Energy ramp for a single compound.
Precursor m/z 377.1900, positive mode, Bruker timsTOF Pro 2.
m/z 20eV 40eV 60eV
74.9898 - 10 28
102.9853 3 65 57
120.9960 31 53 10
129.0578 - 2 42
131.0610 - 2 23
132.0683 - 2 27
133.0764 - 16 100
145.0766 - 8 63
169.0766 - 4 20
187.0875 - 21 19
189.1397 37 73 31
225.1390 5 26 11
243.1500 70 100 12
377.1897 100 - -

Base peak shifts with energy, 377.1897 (C20H29N2O3S+) first, then 133.0764 (C8H9N2+) at the top of the ramp.
Precursor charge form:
[M+H]+
Which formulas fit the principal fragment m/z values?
189.1397 C12H17N2+; 187.0875 C11H11N2O+; 169.0766 C11H9N2+; 145.0766 C9H9N2+; 133.0764 C8H9N2+; 132.0683 C8H8N2+; 131.0610 C8H7N2+; 129.0578 C9H7N+
Formula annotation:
C20H28N2O3S
Proposed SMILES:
CC(C)Cn1ccc2cc(NC(=O)CCS(=O)(=O)C3CCCC3)ccc21
What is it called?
3-(cyclopentanesulfonyl)-N-[1-(2-methylpropyl)-1H-indol-5-yl]propanamide
